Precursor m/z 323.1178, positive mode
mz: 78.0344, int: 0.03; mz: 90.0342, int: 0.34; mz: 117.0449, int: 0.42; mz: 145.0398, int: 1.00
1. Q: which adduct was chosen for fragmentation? [M+H]+
2. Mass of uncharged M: 322.1100
3. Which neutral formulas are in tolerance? C14H18N4O3S (+1.7 ppm), C12H20F2N4S2 (+2.4 ppm), C13H22O7S (+5.9 ppm), C11H22N4O3S2 (-8.7 ppm), C12H23ClF3O2P (+9.0 ppm); 60 CHNOPSFCl formulas within 10 ppm
4. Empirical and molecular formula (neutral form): C14H18N4O3S
5. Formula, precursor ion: C14H19N4O3S+
6. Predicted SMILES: CCNS(=O)(=O)C1CCN(C(=O)c2cnn3ccccc23)C1
7. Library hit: N-ethyl-1-{pyrazolo[1,5-a]pyridine-3-carbonyl}pyrrolidine-3-sulfonamide
8. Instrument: Bruker timsTOF Pro 2
9. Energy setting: 60 eV
10. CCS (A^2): 241.2
